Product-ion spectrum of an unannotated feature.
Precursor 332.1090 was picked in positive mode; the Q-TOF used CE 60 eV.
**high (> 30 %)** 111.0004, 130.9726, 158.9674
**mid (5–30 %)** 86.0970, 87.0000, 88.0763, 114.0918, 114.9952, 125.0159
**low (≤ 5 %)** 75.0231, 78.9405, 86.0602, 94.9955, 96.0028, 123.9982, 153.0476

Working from [M+H]+: M = 332.1090 - 1.0073 = 331.1017 Da.
formula_candidates=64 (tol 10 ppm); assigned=C15H22ClNO3S; error=+2.5 ppm; rdbe=5
Product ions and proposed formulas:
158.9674 C6H4ClOS+, loss of C9H19NO2
130.9726 C5H4ClS+, loss of C10H19NO3
125.0159 C7H6Cl+, loss of C8H17NO3S; chlorobenzyl
114.0918 C6H12NO+, loss of C9H11ClO2S
111.0004 C6H4Cl+, loss of C9H19NO3S
Substructure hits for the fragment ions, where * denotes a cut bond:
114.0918 *C(=O)NC(C)C(C)C
111.0004 *c1ccc(Cl)cc1
The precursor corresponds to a C15H22ClNO3S species with structure CC(C)C(C)NC(=O)C(C)(C)S(=O)(=O)c1ccc(Cl)cc1.
